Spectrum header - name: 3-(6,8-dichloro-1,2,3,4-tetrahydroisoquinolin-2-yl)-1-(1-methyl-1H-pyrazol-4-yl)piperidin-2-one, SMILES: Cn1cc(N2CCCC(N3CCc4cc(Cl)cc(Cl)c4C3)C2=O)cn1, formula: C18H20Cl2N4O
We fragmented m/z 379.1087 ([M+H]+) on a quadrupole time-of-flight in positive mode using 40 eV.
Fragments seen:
mz	Rel. Int.
82.066	3
108.057	4
110.072	3
148.087	4
150.103	100
152.119	15
172.993	2
179.129	3
200.004	7
207.124	3
252.035	2
254.050	88
Collision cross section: 191.8
